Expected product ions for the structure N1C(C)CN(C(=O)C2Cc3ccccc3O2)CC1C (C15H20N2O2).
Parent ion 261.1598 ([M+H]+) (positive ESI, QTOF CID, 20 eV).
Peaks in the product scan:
(91.0543 7)  (113.1076 4)  (115.1234 32)  (119.0496 49)  (204.1027 54)  (233.1653 10)  (244.1338 6)  (261.1604 100)
